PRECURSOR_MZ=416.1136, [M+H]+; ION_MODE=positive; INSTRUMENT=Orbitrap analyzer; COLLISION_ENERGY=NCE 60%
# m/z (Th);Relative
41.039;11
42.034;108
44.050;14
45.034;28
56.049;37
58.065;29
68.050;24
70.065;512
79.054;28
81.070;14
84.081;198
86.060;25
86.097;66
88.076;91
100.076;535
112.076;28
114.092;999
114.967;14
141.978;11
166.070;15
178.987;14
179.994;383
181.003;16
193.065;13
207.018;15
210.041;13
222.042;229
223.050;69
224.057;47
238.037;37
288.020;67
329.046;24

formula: C17H25N3O3S3
groups: tertiary amine; sulfonamide; morpholine; thiophene; thiazole
name: 4-[4-(2-METHYLPROPYL)-1,3-THIAZOL-2-YL]-N-[2-(MORPHOLIN-4-YL)ETHYL]THIOPHENE-2-SULFONAMIDE
smiles: n1c(CC(C)C)csc1-c1csc(S(=O)(=O)NCCN2CCOCC2)c1
